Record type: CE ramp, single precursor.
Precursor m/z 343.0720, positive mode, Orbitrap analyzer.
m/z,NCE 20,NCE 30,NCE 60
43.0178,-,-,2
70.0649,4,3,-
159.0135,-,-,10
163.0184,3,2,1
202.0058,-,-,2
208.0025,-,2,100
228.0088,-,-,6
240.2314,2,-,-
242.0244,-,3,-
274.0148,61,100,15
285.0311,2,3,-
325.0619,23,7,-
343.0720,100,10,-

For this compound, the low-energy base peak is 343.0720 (C15H14F3N2O2S+) and the high-energy base peak is 208.0025 (C10H4F2NS+).
ADDUCT	[M+H]+
FORMULA	C15H13F3N2O2S
SMILES	CC1(O)CN(C(=O)c2nc(-c3cccc(C(F)(F)F)c3)cs2)C1
